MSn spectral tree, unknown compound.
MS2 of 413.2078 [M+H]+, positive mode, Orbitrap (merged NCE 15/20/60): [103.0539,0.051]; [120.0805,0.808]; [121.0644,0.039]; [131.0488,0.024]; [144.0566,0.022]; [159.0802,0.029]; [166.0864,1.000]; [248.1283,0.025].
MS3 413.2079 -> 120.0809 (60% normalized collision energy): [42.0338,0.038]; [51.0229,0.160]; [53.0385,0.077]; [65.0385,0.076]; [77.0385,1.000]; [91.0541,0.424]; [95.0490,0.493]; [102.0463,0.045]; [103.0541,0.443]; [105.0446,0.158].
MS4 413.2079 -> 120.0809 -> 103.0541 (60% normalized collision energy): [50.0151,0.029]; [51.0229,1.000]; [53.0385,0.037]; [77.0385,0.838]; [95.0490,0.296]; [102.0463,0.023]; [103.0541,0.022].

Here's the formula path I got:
C23H29N2O5+ -(C15H19NO5)-> C8H10N+ -(H3N)-> C8H7+
{"formula": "C23H28N2O5", "smiles": "COc1ccc(C2(CNC(=O)NC(Cc3ccccc3)C(=O)O)CCOCC2)cc1"}
